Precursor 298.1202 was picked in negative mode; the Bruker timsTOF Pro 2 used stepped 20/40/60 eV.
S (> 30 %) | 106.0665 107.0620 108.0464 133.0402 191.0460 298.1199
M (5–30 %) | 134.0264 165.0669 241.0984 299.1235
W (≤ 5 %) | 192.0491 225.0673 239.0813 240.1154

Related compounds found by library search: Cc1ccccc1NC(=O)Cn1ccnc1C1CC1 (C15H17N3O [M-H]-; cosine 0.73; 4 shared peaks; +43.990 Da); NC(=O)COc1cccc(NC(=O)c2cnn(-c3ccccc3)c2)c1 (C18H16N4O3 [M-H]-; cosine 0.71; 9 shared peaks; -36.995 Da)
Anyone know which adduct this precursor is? [M-H]-
Molecular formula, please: C16H17N3O3
Top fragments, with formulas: 191.0460 C9H7N2O3-; 107.0620 C6H7N2-; 106.0665 C7H8N-
Candidate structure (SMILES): NC(=O)COc1cccc(NC(=O)c2cc[nH]c2C2CC2)c1
